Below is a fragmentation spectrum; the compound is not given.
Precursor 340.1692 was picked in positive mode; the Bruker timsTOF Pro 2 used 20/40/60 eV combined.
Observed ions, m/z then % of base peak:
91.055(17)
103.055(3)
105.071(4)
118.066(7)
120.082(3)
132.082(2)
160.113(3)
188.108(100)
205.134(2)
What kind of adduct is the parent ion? [M+H]+. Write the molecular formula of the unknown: C16H25N3O3S. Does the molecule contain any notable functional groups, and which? lactam; sulfonamide; benzene ring. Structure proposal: c1cc(CNS(=O)(=O)N(C)C(C)C)ccc1CN1CCCC1=O.
